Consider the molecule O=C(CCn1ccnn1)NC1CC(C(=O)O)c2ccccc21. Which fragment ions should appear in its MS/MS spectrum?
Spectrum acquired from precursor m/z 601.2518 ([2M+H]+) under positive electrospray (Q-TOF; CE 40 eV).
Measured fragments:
high: 141.0786; 301.1301
mid: 73.0499; 133.0656; 161.0589; 214.0862; 255.1251
Collision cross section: 283.1
